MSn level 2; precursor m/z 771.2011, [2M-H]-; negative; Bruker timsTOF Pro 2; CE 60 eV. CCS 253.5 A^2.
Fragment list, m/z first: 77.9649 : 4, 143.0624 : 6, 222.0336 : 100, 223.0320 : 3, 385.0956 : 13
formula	C18H18N4O4S
fragments	143.0624 C9H7N2-; 77.9649 NO2S-
smiles	O=C(O)C(CNS(=O)(=O)c1cnn(-c2ccccc2)c1)Cc1ccccn1
